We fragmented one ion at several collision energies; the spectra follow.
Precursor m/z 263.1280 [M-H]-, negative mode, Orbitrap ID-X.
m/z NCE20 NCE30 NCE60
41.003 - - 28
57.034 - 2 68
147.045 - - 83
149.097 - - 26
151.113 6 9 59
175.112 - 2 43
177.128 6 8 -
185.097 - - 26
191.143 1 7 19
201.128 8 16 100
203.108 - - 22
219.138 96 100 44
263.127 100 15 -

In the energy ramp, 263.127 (C15H19O4-) starts as the base peak and 201.128 (C14H17O-) ends as it.
What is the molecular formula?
C15H20O4
Pathway/superclass/class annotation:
Terpenoids / Sesquiterpenoids / Germacrane sesquiterpenoids
Suggested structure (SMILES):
CC1=C2CC3OC3(C)CCC3OC3(C)CC2OC1=O
Organisms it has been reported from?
Vepris unifoliolata, Smyrnium olusatrum
